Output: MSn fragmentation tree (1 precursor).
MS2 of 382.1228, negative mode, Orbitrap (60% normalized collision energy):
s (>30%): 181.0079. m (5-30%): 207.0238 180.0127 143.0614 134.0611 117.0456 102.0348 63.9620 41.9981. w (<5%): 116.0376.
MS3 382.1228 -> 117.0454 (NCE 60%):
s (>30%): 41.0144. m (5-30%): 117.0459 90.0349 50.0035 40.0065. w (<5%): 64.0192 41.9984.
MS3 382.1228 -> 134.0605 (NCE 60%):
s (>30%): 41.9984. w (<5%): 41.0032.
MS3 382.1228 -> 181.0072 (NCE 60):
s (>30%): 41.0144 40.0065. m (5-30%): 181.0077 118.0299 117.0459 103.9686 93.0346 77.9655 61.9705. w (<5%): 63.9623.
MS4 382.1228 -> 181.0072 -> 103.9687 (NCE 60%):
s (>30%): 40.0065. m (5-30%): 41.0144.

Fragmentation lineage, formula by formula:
C20H20N3O3S- -(C13H15NO3S)-> C7H5N2-
C20H20N3O3S- -(C12H12N2O2S)-> C8H8NO-
C20H20N3O3S- -(C13H15NO)-> C7H5N2O2S- -(C6H5)-> CN2O2S-
1. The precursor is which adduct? [M-H]-
2. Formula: C20H21N3O3S
3. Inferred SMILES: Cc1ccc(C(=O)N2CCC(N=C3NS(=O)(=O)c4ccccc43)CC2)cc1
